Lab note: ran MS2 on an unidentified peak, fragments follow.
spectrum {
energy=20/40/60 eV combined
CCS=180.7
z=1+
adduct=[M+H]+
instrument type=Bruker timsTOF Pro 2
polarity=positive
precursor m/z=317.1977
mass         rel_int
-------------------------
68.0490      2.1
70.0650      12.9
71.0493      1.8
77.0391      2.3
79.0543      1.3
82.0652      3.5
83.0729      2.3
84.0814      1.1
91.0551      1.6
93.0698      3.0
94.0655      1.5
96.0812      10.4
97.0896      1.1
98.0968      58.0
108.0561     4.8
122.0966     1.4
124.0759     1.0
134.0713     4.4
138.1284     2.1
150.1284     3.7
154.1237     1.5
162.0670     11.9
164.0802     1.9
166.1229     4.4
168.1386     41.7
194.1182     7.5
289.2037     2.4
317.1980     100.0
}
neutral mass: 316.1899
precursor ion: C17H25N4O2+
fragments: 168.1386 C10H18NO+, 98.0968 C6H12N+, 70.0650 C4H8N+
formula: C17H24N4O2
rdbe: 8
groups: alcohol, tertiary amine, piperidine, pyrazole
smiles: Cn1cc(-c2cc(CN3CCCC4C(O)C(C)(C)C43)on2)cn1
